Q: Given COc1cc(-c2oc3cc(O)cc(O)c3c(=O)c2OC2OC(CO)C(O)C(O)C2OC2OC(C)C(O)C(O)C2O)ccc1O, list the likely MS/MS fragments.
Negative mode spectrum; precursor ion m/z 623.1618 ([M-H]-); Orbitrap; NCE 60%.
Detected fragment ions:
243.029 -- 0.446
255.029 -- 0.197
257.043 -- 0.106
271.024 -- 0.591
285.039 -- 0.145
299.018 -- 1.000
314.044 -- 0.109
